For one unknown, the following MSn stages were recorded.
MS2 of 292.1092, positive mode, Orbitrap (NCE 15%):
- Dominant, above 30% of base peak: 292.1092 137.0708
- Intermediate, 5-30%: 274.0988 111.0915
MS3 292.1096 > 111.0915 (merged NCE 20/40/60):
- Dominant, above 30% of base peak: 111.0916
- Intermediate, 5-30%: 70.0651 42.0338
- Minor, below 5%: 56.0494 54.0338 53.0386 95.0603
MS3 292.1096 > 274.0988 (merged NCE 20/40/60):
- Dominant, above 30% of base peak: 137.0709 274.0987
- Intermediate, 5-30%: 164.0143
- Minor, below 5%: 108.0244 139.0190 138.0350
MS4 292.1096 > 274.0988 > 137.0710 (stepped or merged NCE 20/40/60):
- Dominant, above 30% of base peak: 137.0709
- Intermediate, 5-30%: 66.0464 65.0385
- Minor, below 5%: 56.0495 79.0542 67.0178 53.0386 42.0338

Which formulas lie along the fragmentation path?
C14H15FN3O3+ -(C8H4FNO3)-> C6H11N2+
C14H15FN3O3+ -(H2O)-> C14H13FN3O2+ -(C7H4FNO)-> C7H9N2O+
Adduct	[M+H]+
Formula	C14H14FN3O3
Smiles	c1(C(=O)O)cc(NC(=O)c2c(C)nn(C)c2C)ccc1F
